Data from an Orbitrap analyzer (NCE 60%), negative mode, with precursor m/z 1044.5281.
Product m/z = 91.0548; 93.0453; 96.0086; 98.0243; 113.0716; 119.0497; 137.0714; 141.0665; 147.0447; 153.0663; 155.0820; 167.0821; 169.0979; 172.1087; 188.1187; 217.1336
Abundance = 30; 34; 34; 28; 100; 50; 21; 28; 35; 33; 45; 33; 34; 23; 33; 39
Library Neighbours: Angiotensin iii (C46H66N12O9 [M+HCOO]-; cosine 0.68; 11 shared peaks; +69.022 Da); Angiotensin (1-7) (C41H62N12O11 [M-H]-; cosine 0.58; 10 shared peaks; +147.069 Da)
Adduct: [M-H]-
Neutral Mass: 1045.5345
Formula: C50H71N13O12
Fragments: 217.1336 C13H17N2O-, 147.0447 C9H7O2-, 119.0497 C8H7O-
Rdbe: 22
Smiles: CCC(C)C(NC(=O)C(Cc1ccc(O)cc1)NC(=O)C(NC(=O)C(CCCN=C(N)N)NC(=O)C(N)CC(=O)O)C(C)C)C(=O)NC(Cc1cnc[nH]1)C(=O)N1CCCC1C(=O)NC(Cc1ccccc1)C(=O)O
Name: Angiotensin ii
